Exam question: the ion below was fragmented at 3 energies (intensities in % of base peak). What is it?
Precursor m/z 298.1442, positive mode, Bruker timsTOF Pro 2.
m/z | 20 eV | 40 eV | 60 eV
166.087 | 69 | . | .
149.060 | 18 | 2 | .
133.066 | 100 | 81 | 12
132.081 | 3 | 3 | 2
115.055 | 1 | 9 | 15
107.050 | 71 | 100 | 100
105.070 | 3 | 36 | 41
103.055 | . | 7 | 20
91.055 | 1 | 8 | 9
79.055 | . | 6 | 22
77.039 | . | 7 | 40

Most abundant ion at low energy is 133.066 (C9H9O+); at high energy it is 107.050 (C7H7O+).
1. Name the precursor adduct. [M+H]+
2. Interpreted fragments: 166.087 C9H12NO2+; 149.060 C9H9O2+; 133.066 C9H9O+; 115.055 C9H7+; 107.050 C7H7O+; 105.070 C8H9+; 103.055 C8H7+; 79.055 C6H7+
3. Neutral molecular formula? C18H19NO3
4. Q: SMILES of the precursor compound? O=C(CCc1ccc(O)cc1)NC1c2ccccc2CC1O
